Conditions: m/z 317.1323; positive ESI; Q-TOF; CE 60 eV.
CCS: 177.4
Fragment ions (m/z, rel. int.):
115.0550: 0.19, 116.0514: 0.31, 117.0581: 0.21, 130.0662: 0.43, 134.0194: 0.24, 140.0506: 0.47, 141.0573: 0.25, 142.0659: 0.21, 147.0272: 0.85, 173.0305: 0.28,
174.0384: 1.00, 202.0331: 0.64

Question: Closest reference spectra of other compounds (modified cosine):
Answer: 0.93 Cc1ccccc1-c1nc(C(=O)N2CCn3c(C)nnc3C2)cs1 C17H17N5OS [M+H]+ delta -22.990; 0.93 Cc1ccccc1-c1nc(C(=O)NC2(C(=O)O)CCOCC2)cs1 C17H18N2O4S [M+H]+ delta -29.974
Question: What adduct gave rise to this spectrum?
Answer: [M+H]+
Question: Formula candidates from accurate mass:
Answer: C9H22ClFN6OS (+0.6 ppm), C17H20N2O2S (+1.5 ppm), C14H18F6O (-3.7 ppm); 52 CHNOPSFCl formulas within 10 ppm
Question: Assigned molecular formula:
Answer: C17H20N2O2S
Question: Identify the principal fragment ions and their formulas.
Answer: 202.0331 C11H8NOS+, 174.0384 C10H8NS+, 173.0305 C10H7NS+
Question: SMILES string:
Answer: Cc1ccccc1-c1nc(C(=O)NCC2(C)CCCO2)cs1
